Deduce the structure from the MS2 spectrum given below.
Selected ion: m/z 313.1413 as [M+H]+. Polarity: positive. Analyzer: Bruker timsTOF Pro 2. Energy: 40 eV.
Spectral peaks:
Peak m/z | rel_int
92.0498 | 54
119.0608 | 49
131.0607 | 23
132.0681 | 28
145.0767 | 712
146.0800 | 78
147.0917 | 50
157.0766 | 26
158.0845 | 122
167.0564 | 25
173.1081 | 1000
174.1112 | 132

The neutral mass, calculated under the [M+H]+ assumption, is 313.1413 - 1.0073 = 312.1340 Da.
With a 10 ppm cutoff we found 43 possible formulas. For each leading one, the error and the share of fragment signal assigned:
C15H16N6O2 +1.8 ppm, 100%
C12H17FN6O3 -1.9 ppm, 100%
C13H21N4O3P -3.5 ppm, 100%
C14H21ClN4O2 -4.1 ppm, 99%
C12H20N6O2S -9.0 ppm, 100%
Tie-break: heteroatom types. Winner C15H16N6O2 (+1.8 ppm, RDBE 11); runner-up C12H17FN6O3 needs more element kinds.
Product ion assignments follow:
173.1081 C11H13N2+, loss of C4H4N4O2
158.0845 C10H10N2+, loss of C5H7N4O2
147.0917 C9H11N2+, loss of C6H6N4O2
145.0767 C9H9N2+, loss of C6H8N4O2
119.0608 C7H7N2+, loss of C8H10N4O2
For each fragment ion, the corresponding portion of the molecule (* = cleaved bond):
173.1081 *C(C)c1nc2ccccc2n1CC
147.0917 *c1nc2ccccc2n1CC
145.0767 *c1nc2ccccc2n1CC
119.0608 *c1nc2ccccc2n1*
The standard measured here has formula C15H16N6O2 and structure CCn1c(C(C)Nc2ncc([N+](=O)[O-])cn2)nc2ccccc21.
WARNING: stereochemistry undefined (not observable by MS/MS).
